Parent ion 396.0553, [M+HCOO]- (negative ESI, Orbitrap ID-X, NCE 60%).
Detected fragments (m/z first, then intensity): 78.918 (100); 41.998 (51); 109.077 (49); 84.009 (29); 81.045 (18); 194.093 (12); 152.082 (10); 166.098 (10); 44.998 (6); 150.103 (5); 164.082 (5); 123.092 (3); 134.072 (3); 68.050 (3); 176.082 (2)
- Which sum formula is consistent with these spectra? C15H18BrN3O2
- Moieties: amide; alcohol; benzene ring; pyrazole; aryl bromide
- Which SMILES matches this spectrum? CCCc1cc(C(=O)NCC(O)c2cccc(Br)c2)n[nH]1
